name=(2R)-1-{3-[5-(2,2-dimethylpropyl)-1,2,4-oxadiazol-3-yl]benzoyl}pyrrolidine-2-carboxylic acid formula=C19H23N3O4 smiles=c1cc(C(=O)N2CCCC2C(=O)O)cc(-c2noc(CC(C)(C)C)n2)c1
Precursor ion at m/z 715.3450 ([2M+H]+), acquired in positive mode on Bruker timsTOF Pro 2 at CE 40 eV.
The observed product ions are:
strong (>30%): 243.114 [C14H15N2O2+] 358.177 [C19H24N3O4+]
medium (5-30%): 312.171 [C18H22N3O2+]
weak (<5%): 340.167 [C19H22N3O3+]
Collision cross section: 268.4
